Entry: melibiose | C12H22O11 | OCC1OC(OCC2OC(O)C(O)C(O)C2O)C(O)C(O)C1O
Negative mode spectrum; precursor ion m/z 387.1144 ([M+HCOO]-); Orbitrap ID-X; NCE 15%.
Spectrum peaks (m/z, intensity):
# DOMINANT, above 30% of base peak
179.0563 [C6H11O6-]
# INTERMEDIATE, 5-30%
341.1101 [C12H21O11-] 221.0670 [C8H13O7-] 161.0456 [C6H9O5-] 143.0351 [C6H7O4-] 119.0350 [C4H7O4-] 113.0245 [C5H5O3-] 101.0244 [C4H5O3-] 89.0243 [C3H5O3-]
# MINOR, below 5%
323.0994 [C12H19O10-] 71.0137 [C3H3O2-] 59.0137 [C2H3O2-]
